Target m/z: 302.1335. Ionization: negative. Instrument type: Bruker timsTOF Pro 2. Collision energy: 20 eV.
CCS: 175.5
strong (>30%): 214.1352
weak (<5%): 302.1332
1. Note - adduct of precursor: [M-H]-
2. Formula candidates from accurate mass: C16H21N3OS (+0.8 ppm), C11H16F3N7 (-3.8 ppm), C13H19F6N (-4.6 ppm); 27 CHNOPSFCl formulas within 10 ppm
3. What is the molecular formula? C16H21N3OS
4. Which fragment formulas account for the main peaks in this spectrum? 214.1352 C13H16N3-
5. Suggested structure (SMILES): CSCC(=O)N1CCCC(c2nc3cc(C)ccc3[nH]2)C1
